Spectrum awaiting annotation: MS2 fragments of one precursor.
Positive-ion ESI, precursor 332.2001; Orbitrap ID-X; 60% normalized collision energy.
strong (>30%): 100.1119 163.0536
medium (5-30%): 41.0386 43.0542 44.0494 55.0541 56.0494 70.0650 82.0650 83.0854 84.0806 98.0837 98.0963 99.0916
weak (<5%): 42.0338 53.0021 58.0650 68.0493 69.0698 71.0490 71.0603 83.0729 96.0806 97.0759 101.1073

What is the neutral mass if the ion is [M+H]+? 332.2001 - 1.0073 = 331.1928 Da.
Formula: C15H29N3O3S, -0.4 ppm, RDBE 3 (one of 11 candidates at 5 ppm).
So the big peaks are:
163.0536 C5H11N2O2S+, loss of C10H19NO
100.1119 C6H14N+, loss of C9H16N2O3S
99.0916 C5H11N2+, loss of C10H19NO3S
98.0837 C5H10N2+, loss of C10H20NO3S
44.0494 C2H6N+, loss of C13H24N2O3S
43.0542 C3H7+, loss of C12H23N3O3S
41.0386 C3H5+, loss of C12H25N3O3S
Product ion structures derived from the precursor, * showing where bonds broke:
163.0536 *N1CCCN(S(*)(=O)=O)CC1
100.1119 *N1CCCCC1C
99.0916 *N1CCCN(*)CC1
98.0837 *N1CCCN(*)CC1
Spectrum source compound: CC(C)C(=O)N1CCCN(S(=O)(=O)N2CCCCC2C)CC1, C15H29N3O3S.
